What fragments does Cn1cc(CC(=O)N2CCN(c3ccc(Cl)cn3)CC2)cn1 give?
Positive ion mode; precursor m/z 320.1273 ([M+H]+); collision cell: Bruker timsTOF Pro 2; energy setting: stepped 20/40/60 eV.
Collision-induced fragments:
-----
95.061 | 627 <C5H7N2+>
111.996 | 105 <C5H3ClN+>
119.061 | 39 <C7H7N2+>
128.027 | 29
129.022 | 25 <C5H6ClN2+>
153.022 | 26 <C7H6ClN2+>
155.038 | 873 <C7H8ClN2+>
166.098 | 32 <C8H12N3O+>
181.054 | 42 <C9H10ClN2+>
196.065 | 31 <C9H11ClN3+>
198.080 | 999 <C9H13ClN3+>
320.128 | 749 <C15H19ClN5O+>
-----
Collision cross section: 166.2
